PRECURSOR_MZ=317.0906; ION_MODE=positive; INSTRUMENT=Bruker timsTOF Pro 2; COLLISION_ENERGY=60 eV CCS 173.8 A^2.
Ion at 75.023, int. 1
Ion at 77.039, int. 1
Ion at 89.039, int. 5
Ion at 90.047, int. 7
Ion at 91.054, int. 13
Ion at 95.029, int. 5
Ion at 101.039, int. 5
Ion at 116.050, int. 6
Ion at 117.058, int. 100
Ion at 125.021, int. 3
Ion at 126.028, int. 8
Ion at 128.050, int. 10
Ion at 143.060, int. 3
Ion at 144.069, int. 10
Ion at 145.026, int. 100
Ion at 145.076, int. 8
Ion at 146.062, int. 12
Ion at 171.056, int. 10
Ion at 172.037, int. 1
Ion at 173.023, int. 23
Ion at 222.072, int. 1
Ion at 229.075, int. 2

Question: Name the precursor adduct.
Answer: [M+H]+
Question: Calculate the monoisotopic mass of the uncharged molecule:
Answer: 316.0823
Question: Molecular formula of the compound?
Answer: C17H11F3N2O
Question: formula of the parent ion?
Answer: C17H12F3N2O+
Question: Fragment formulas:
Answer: 171.056 C10H7N2O+; 145.076 C9H9N2+; 145.026 C7H4F3+; 144.069 C9H8N2+; 128.050 C9H6N+
Question: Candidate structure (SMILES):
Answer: c1ccc2ncc(NC(=O)c3cccc(C(F)(F)F)c3)cc2c1
